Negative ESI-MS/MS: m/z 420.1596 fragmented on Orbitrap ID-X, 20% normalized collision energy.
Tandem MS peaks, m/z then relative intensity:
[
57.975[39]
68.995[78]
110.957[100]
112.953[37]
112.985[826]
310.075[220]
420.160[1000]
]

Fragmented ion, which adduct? [M-H]-. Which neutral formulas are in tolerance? C14H26F3N3O8 (-0.8 ppm), C23H23F4NO2 (+0.9 ppm), C21H28FN3OS2 (+2.6 ppm), C21H23N7OS (-3.8 ppm); 75 CHNOPSFCl formulas within 5 ppm. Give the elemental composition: C21H23N7OS. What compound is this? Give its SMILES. Cc1cccc(-c2nc3sc(N4CCCCC4)nn3c2NC(=O)c2ccnn2C)c1.
